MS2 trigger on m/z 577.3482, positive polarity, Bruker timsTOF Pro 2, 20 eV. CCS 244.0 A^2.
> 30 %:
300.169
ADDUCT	[2M+Na]+
NEUTRAL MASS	277.1790
FORMULA	C15H23N3O2
